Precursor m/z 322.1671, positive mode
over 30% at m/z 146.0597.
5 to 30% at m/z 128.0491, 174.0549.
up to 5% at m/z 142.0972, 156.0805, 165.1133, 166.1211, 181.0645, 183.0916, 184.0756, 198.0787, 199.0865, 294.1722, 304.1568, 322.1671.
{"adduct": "[M+H]+", "formula": "C18H19N5O", "fragments": "199.0865 C12H11N2O+; 183.0916 C12H11N2+; 166.1211 C8H14N4+; 128.0491 C9H6N+", "smiles": "CC(C)c1nnc2n1CCN(C(=O)c1ccc3ccccc3n1)C2", "name": "2-[3-(PROPAN-2-YL)-5H,6H,7H,8H-[1,2,4]TRIAZOLO[4,3-A]PYRAZINE-7-CARBONYL]QUINOLINE", "instrument": "Orbitrap ID-X", "collision_energy": "NCE 45"}
